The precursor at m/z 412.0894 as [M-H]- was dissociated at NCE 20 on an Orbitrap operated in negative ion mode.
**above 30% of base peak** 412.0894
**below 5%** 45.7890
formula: C21H20ClN3O2S
smiles: COc1ccc(CCC(=O)Nc2c3c(nn2-c2ccc(Cl)cc2)CSC3)cc1
